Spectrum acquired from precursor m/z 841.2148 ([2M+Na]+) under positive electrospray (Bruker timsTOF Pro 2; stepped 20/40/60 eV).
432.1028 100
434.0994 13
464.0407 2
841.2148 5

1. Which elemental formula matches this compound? C18H23N3O4S2
